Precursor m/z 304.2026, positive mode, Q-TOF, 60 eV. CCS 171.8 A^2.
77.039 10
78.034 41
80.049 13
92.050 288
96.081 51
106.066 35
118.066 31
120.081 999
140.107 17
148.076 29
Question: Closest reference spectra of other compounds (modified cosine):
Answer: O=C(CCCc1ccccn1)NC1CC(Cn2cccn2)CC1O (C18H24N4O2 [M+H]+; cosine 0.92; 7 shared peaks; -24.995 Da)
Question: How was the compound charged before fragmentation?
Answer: [M+H]+
Question: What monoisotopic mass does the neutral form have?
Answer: 303.1947
Question: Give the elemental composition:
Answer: C17H25N3O2
Question: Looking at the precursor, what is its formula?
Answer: C17H26N3O2+
Question: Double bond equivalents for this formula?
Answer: 7
Question: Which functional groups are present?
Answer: amide; pyridine; piperidine
Question: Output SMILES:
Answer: NC(=O)CCC1CCCN(C(=O)CCCc2ccccn2)C1
